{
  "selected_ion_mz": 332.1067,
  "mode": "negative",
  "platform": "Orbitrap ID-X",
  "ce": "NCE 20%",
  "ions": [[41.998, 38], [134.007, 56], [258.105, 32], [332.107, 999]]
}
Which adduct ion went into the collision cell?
[M-H]-
Which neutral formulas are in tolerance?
C16H19N3O3S (-2.2 ppm), C17H20NO4P (+2.9 ppm), C8H18ClF2N7O3 (+3.6 ppm), C13H21Cl2N5O (+5.0 ppm); 35 CHNOPSFCl formulas within 5 ppm
Which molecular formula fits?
C16H19N3O3S
Moieties:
amide; methoxy; carbamate; benzene ring; piperidine; thiazole
Deduced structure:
c1(C(=O)NCC2CCN(C(=O)OC)CC2)ccc2ncsc2c1
